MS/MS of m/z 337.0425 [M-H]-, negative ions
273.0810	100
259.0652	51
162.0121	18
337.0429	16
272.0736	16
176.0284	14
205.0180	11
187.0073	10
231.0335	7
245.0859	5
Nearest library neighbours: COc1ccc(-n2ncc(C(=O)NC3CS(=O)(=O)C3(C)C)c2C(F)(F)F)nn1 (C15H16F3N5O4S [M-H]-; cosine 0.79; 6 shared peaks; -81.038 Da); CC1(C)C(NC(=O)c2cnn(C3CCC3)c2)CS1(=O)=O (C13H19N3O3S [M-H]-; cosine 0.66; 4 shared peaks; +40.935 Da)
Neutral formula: C15H15ClN2O3S
Give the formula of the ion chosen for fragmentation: C15H14ClN2O3S-
Neutral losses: O2S (sulfur dioxide) to 273.0810
Which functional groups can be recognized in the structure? amide; sulfone; benzene ring; pyridine; aryl chloride
Putative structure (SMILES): CC1(C)C(NC(=O)c2ccnc3cc(Cl)ccc23)CS1(=O)=O
Instrument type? Bruker timsTOF Pro 2
Which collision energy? 20 eV
Collision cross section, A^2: 175.7
